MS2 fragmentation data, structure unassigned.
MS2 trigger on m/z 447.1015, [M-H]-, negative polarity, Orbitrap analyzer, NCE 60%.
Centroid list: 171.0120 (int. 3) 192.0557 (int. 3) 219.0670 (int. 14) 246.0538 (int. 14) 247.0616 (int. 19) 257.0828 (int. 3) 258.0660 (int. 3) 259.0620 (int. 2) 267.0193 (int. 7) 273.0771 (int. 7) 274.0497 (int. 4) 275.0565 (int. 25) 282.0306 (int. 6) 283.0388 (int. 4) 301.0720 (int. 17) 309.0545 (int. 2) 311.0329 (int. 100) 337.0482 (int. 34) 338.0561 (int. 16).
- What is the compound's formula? C24H18ClFN4O2
- Annotation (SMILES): C=CC(=O)Nc1ccc2ncnc(Nc3ccc(OCc4cccc(F)c4)c(Cl)c3)c2c1
- What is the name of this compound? Allitinib
